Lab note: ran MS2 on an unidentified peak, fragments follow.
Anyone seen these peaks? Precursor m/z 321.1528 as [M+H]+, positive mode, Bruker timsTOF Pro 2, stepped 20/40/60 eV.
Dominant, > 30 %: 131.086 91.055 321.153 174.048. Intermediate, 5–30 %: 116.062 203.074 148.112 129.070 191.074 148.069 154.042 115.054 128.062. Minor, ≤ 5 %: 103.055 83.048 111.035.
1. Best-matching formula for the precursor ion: C16H19F2N4O+
2. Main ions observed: 174.048 C6H6F2N3O+, 131.086 C10H11+, 91.055 C7H7+
3. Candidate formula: C16H18F2N4O
4. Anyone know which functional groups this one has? urea, benzene ring, pyrazole
5. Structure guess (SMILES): O=C(NCC1CC1c1ccccc1)Nc1ccn(CC(F)F)n1
